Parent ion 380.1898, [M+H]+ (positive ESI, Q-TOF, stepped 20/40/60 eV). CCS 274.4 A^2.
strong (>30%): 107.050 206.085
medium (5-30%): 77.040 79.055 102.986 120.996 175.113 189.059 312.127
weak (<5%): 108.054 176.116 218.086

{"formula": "C20H29NO4S", "rdbe": "7", "smiles": "O=C(CCS(=O)(=O)C1CCCC1)NCc1ccccc1OC1CCCC1"}
